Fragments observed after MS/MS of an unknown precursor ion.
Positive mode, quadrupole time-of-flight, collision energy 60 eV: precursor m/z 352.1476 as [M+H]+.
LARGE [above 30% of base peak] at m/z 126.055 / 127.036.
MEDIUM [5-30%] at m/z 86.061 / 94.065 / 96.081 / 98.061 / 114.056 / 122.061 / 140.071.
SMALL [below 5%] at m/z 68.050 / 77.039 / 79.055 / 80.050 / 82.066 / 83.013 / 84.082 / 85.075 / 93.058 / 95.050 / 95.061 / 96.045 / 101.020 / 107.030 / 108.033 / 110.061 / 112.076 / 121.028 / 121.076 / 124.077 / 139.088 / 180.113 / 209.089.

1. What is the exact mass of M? 351.1394
2. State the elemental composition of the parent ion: C17H20F2N3O3+
3. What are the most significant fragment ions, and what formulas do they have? 140.071 C7H10NO2+, 127.036 C7H5F2+, 126.055 C6H8NO2+, 114.056 C5H8NO2+, 94.065 C6H8N+
4. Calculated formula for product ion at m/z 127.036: C7H5F2+
5. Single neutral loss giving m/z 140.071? C10H10F2N2O
6. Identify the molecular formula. C17H19F2N3O3
7. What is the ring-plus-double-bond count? 9
8. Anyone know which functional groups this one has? amide; lactam; benzene ring; aryl fluoride
9. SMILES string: N1(C2CN(C(=O)Cc3cc(F)ccc3F)C2)CC(C(=O)NC)CC1=O
